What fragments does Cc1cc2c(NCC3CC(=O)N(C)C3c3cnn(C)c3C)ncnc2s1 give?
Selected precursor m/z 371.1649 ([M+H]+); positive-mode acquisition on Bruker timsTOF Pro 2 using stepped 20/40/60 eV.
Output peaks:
178.0443 (100), 194.1294 (67), 206.1293 (60), 110.0608 (45), 371.1647 (29), 135.0925 (23), 149.0177 (22), 175.0875 (14), 147.0926 (12), 275.0963 (12), 149.1083 (8), 109.0771 (6)
